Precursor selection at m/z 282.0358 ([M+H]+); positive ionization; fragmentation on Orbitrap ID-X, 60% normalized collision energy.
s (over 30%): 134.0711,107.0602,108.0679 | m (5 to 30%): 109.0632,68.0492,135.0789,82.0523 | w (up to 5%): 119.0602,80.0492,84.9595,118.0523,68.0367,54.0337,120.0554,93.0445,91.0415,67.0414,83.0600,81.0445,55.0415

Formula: C11H11N3O2S2
Precursor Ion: C11H12N3O2S2+
Fragments: 134.0711 C7H8N3+, 108.0679 C6H8N2+, 107.0602 C6H7N2+
Smiles: O=S(=O)(Nc1cnc(C2CC2)nc1)c1ccsc1
